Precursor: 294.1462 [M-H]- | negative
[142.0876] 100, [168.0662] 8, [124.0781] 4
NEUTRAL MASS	295.1532
CANDIDATE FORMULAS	C14H21N3O4 (+0.9 ppm), C7H18F5N7 (-3.1 ppm), C17H20F3N (-4.4 ppm), C14H21F4NO (-8.3 ppm), C12H20F3N3O2 (+9.2 ppm); 19 CHNOPSFCl formulas within 10 ppm
FORMULA	C14H21N3O4
PRECURSOR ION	C14H20N3O4-
SMILES	CC(C)c1cc(NC(=O)NC2CCC(C(=O)O)CC2)no1
INSTRUMENT	Bruker timsTOF Pro 2
COLLISION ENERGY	40 eV
CCS	174.7
